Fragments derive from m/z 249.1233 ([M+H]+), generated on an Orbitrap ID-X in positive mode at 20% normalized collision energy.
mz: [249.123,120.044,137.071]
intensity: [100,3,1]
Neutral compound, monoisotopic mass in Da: 248.1161
Formula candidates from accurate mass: C13H16N2O3 (-0.3 ppm), C8H17ClN6O (+3.2 ppm), C8H16F4N2O2 (+5.0 ppm); 6 CHNOPSFCl formulas within 5 ppm
So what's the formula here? C13H16N2O3
Give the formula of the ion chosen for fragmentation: C13H17N2O3+
Proposed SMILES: Cc1ccc(C(=O)NC2CCC(C(=O)O)C2)cn1
